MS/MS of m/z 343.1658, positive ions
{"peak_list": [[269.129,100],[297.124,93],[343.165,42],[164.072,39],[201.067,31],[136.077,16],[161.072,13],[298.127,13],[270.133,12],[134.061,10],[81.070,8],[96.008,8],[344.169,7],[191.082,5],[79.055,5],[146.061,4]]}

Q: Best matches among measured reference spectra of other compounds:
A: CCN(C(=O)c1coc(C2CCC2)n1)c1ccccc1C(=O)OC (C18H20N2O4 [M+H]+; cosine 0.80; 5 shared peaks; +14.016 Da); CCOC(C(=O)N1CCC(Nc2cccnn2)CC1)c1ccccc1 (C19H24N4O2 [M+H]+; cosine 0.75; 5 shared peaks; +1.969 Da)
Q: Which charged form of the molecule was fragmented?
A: [M+H]+
Q: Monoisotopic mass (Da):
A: 342.1580
Q: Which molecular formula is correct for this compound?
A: C19H22N2O4
Q: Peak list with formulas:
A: 297.124 C17H17N2O3+; 269.129 C16H17N2O2+; 201.067 C11H9N2O2+; 164.072 C9H10NO2+; 161.072 C9H9N2O+; 136.077 C8H10NO+; 134.061 C8H8NO+; 96.008 C4H2NO2+
Q: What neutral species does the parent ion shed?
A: C2H6O (ethanol) to 297.124
Q: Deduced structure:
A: CCOC(=O)c1ccccc1N(C)C(=O)c1coc(C2CCCC2)n1
Q: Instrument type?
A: Bruker timsTOF Pro 2
Q: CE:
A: 20/40/60 eV combined
Q: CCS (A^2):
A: 179.9
